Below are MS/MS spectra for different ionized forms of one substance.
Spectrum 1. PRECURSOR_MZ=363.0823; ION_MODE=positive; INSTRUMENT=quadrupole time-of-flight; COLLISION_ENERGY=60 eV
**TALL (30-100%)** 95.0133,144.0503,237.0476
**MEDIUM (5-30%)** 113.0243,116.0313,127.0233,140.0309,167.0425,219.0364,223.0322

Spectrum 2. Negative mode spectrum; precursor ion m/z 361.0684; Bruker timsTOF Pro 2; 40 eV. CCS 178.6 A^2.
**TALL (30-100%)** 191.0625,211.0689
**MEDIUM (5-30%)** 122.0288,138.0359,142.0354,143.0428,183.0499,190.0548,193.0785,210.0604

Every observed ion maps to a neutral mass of 362.0750 from 363.0823 as [M+H]+, 362.0757 from 361.0684 as [M-H]-.
FORMULA	C14H16F2N2O5S
FRAGMENTS	from the [M-H]- precursor, 211.0689 C10H9F2N2O-; 193.0785 C10H10FN2O-; 191.0625 C10H8FN2O-; 143.0428 C6H5F2N2-; 122.0288 C3H8NO2S-
SMILES	CCCS(=O)(=O)Nc1cc(NC(=O)C2(C(=O)O)CC2)c(F)cc1F
